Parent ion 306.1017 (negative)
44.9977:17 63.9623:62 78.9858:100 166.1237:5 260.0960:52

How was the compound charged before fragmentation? [M+HCOO]-. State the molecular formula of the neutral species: C11H19NO4S. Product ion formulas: 260.0960 C11H18NO4S-; 166.1237 C10H16NO-; 78.9858 CH3O2S-; 63.9623 O2S-. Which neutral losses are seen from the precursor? CH2O2 (formic acid from the adduct) to 260.0960. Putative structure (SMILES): CS(=O)(=O)CC1(C(=O)NC2CCCC2)COC1. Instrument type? Orbitrap ID-X, MSn scans merged into one pseudo-MS2. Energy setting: stepped or merged NCE 15/20/40/60.
